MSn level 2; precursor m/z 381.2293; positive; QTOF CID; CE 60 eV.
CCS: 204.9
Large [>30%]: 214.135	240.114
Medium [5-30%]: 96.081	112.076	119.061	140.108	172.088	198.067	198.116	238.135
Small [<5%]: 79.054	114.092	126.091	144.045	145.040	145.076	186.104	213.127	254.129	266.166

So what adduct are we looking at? [M+H]+. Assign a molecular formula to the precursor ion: C22H29N4O2+. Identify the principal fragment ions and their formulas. 240.114 C14H14N3O+; 214.135 C13H16N3+; 140.108 C8H14NO+. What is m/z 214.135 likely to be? C13H16N3+. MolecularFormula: C22H28N4O2. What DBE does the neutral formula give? 11. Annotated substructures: amide; tertiary amine; benzene ring; morpholine; imidazole. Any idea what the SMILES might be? O=C(Nc1ccc(-c2ncc3n2CCCC3)cc1)C1(N2CCOCC2)CCC1.
